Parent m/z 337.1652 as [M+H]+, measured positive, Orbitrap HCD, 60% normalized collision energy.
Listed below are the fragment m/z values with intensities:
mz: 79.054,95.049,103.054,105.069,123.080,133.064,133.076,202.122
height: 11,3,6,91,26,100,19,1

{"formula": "C19H20N4O2", "smiles": "Cc1ccc(C)c(C(=O)N2CCN(c3nc4cccnc4o3)CC2)c1", "name": "1-(2,5-DIMETHYLBENZOYL)-4-{[1,3]OXAZOLO[5,4-B]PYRIDIN-2-YL}PIPERAZINE"}
